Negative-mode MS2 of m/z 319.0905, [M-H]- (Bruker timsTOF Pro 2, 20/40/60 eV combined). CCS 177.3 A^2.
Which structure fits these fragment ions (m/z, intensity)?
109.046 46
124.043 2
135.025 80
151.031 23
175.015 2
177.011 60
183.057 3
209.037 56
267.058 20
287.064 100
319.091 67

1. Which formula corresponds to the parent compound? C16H14F2N2O3
2. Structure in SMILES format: COC(=O)Nc1cc(NC(=O)Cc2ccc(F)cc2)ccc1F
